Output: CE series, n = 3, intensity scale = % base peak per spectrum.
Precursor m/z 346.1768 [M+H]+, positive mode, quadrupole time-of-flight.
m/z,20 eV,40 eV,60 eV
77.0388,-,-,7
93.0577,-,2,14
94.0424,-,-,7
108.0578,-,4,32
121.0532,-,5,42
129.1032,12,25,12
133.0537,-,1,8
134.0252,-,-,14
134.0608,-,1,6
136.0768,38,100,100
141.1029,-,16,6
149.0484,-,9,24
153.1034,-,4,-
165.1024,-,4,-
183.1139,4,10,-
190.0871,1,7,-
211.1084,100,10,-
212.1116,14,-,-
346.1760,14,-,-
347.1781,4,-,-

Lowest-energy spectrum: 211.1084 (C10H15N2O3+) on top. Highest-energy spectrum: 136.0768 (C8H10NO+) on top.
formula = C18H23N3O4
name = 1-(4-methoxyphenyl)-N-methyl-N-(1-methyl-2-oxopyrrolidin-3-yl)-5-oxopyrrolidine-3-carboxamide
smiles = C1(C(=O)N(C)C2CCN(C)C2=O)CC(=O)N(c2ccc(OC)cc2)C1
